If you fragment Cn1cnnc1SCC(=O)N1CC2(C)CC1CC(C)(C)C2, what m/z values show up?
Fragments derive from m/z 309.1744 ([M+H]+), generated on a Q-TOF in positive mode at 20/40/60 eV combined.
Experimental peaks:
mz <- c(81.0700, 84.0558, 95.0858, 96.0826, 128.0283, 137.1328, 154.1597, 156.0233, 158.0199, 166.1598, 226.1264, 309.1748)
intensity <- c(8, 15, 10, 5, 24, 8, 24, 100, 6, 9, 15, 92)
label <- c("C6H9+", "C3H6N3+", "C7H11+", "C6H10N+", "C4H6N3S+", "C10H17+", "C10H20N+", "C5H6N3OS+", NA, "C11H20N+", "C12H20NOS+", "C15H25N4OS+")
